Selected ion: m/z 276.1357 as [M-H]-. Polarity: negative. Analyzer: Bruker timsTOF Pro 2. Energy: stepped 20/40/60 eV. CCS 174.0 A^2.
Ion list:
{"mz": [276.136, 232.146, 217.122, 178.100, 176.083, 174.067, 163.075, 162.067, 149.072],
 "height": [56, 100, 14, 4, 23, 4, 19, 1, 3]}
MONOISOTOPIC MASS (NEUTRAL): 277.1426
Parent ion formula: C14H18N3O3-
Annotate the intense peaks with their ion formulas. 232.146 C13H18N3O-; 178.100 C9H12N3O-; 176.083 C9H10N3O-; 174.067 C9H8N3O-; 149.072 C8H9N2O-
Which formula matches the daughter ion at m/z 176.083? C9H10N3O-
Mass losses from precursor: CO2 (carbon dioxide) to 232.146
Which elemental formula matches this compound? C14H19N3O3
Calc. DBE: 7
Contained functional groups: carboxylic acid; methoxy; pyrrolidine; pyrimidine
Structure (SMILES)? COc1c(C)nc(C2CC2)nc1N1CCC(C(=O)O)C1
